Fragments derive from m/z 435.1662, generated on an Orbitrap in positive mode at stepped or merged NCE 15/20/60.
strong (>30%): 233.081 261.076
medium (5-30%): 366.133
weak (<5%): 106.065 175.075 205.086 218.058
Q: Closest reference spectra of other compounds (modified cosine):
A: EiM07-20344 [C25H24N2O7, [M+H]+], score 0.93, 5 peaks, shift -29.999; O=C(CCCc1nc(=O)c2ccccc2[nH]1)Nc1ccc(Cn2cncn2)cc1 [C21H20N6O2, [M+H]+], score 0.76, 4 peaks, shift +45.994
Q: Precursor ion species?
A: [M+H]+
Q: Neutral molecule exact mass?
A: 434.1590
Q: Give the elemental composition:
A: C23H22N4O5
Q: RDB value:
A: 15
Q: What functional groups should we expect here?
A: amide, methoxy, benzene ring
Q: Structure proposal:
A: COc1cc(OC)c2c(C)c(CC(=O)Nc3ccc(Cn4cncn4)cc3)c(=O)oc2c1
